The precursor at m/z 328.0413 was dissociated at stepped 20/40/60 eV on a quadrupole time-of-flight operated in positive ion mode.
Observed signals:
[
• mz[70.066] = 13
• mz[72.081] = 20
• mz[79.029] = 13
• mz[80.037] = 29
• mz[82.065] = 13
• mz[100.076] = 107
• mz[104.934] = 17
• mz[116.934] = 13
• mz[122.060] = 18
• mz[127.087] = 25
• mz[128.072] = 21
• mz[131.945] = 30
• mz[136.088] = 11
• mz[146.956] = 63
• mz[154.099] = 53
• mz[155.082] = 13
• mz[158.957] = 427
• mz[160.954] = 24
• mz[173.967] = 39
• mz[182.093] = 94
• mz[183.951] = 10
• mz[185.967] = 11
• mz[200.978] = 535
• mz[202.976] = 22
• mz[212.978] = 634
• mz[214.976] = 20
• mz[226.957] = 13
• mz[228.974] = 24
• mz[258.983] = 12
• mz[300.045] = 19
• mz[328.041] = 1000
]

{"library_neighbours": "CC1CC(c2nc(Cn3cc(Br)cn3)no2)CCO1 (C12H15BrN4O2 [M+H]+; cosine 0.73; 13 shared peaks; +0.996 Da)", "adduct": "[M+H]+", "formula": "C11H14BrN5O2", "fragments": "212.978 C6H6BrN4+; 200.978 C5H6BrN4+; 158.957 C4H4BrN2+", "smiles": "CC1CNCC(c2nc(Cn3cc(Br)cn3)no2)O1", "name": "(2R,6R)-2-{3-[(4-bromo-1H-pyrazol-1-yl)methyl]-1,2,4-oxadiazol-5-yl}-6-methylmorpholine"}
